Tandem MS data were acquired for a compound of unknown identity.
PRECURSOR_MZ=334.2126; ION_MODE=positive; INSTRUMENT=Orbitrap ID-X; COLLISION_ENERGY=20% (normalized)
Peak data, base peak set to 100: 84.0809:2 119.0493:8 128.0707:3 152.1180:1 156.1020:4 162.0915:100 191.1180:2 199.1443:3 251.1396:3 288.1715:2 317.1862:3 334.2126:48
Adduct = [M+H]+
Neutral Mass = 333.2052
Precursor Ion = C18H28N3O3+
Fragments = 162.0915 C10H12NO+; 156.1020 C8H14NO2+; 119.0493 C8H7O+
Diagnostic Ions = 84.0809 = tetrahydropyridinium (piperidine type)
Formula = C18H27N3O3
Rdbe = 7
Groups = amide; secondary amine; carbamate; benzene ring; piperidine
Smiles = CCOC(=O)N1CCC(NCCNC(=O)c2ccccc2C)CC1
